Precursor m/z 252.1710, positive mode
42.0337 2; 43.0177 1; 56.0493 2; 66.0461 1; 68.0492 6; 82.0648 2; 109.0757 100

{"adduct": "[M+H]+", "neutral_mass": "251.1634", "formula": "C13H21N3O2", "precursor_ion": "C13H22N3O2+", "fragments": "109.0757 C6H9N2+, 68.0492 C4H6N+", "smiles": "Cc1cc(CN2CCC(CCC(=O)O)C2)n(C)n1", "instrument": "Orbitrap ID-X", "collision_energy": "60% (normalized)"}
